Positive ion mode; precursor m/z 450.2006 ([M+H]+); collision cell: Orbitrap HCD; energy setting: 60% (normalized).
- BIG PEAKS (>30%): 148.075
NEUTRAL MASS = 449.1926
FORMULA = C23H26F3N3O3
PRECURSOR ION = C23H27F3N3O3+
SMILES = O=C(NCc1cc2c([nH]c1=O)CCC2)NC(c1cccc(C(F)(F)F)c1)C1CCOCC1
